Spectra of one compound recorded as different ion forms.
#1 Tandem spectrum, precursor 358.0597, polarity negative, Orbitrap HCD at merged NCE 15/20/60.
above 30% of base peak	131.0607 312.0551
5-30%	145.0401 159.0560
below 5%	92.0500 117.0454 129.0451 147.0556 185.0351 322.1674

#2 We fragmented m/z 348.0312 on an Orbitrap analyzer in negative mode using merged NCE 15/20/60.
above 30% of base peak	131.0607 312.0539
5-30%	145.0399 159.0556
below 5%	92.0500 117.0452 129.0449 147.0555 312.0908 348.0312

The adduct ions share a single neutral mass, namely 313.0615 from 358.0597 as [M+HCOO]-; 313.0618 from 348.0312 as [M+Cl]-.
Which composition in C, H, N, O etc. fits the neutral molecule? C16H12ClN3O2. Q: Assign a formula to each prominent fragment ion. from the [M+Cl]- precursor, 312.0539 C16H11ClN3O2-; 159.0556 C9H7N2O-; 145.0399 C8H5N2O-; 131.0607 C8H7N2-. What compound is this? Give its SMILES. O=C(Cn1c(=O)cnc2ccccc21)Nc1ccc(Cl)cc1. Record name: N-(4-chlorophenyl)-2-(2-oxo-1(2H)-quinoxalinyl)acetamide.
